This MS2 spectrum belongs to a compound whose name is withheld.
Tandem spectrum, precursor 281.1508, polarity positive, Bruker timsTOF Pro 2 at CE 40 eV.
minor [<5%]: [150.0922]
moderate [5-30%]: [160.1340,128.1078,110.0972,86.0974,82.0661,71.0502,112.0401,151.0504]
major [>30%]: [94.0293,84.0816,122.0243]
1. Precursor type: [M+H]+
2. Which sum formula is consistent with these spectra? C14H20N2O4
3. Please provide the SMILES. COCC1CN(C(=O)c2ncccc2O)CC(C)(C)O1
